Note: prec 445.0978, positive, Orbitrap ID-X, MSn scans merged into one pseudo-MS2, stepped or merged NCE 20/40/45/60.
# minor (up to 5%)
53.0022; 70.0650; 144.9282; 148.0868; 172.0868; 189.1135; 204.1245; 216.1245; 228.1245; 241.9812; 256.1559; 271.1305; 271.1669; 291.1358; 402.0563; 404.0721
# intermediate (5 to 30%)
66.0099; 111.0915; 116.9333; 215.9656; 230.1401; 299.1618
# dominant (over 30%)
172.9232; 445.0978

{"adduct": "[M+H]+", "neutral_mass": "444.0909", "precursor_ion": "C19H22BrN6O2+", "fragments": "230.1401 C12H16N5+; 172.9232 C5H2BrO2+; 116.9333 C3H2Br+", "formula": "C19H21BrN6O2", "smiles": "Cc1nn(-c2ccc(N3CCN(C(=O)c4ccc(Br)o4)CC3)nn2)c(C)c1C"}
